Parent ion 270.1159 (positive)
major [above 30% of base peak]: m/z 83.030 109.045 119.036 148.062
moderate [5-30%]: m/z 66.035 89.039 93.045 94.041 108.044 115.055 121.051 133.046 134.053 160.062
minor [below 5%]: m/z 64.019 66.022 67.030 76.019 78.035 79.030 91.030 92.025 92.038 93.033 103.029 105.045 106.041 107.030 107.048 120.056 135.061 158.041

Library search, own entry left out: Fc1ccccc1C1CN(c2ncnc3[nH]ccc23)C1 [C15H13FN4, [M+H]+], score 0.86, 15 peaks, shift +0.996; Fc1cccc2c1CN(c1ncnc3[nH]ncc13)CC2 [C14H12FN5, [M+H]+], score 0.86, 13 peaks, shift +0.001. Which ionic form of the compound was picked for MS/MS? [M+H]+. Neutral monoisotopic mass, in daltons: 269.1077. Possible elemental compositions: C11H13F2N5O (-0.7 ppm), C13H17ClFN3 (-3.3 ppm), C14H12FN5 (+3.5 ppm), C10H21Cl2N3O (+9.1 ppm); 18 CHNOPSFCl formulas within 10 ppm. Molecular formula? C14H12FN5. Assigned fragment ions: 148.062 C6H6N5+; 121.051 C5H5N4+; 119.036 C5H3N4+; 115.055 C9H7+; 109.045 C7H6F+. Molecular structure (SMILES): Fc1ccccc1C1CN(c2ncnc3[nH]ncc23)C1. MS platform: Bruker timsTOF Pro 2. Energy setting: 60 eV. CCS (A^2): 161.7.
